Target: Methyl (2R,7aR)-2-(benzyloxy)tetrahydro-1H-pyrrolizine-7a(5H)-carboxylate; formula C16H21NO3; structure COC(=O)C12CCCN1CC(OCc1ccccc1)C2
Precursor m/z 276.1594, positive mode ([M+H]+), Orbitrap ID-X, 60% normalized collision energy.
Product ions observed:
(91.0538 100) [C7H7+] | (108.0804 33) [C7H10N+] | (124.0754 7) [C7H10NO+] | (84.0804 4) [C5H10N+] | (216.1384 3) [C14H18NO+] | (80.0491 3) [C5H6N+] | (65.0383 2) [C5H5+]
